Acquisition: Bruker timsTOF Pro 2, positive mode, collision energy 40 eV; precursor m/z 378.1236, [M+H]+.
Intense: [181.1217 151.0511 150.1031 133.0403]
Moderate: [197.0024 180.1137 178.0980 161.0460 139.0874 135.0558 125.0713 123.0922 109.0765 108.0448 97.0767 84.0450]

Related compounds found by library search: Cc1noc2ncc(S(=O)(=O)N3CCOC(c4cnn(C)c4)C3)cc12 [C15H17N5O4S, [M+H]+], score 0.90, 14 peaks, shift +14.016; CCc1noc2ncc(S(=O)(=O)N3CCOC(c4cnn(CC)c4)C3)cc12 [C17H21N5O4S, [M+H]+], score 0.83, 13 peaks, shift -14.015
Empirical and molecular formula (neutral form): C16H19N5O4S
Assign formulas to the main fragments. 197.0024 C7H5N2O3S+, 180.1137 C9H14N3O+, 178.0980 C9H12N3O+, 150.1031 C8H12N3+, 133.0403 C7H5N2O+, 125.0713 C6H9N2O+, 123.0922 C7H11N2+, 109.0765 C6H9N2+
Output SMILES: CCn1cc(C2CN(S(=O)(=O)c3cnc4onc(C)c4c3)CCO2)cn1
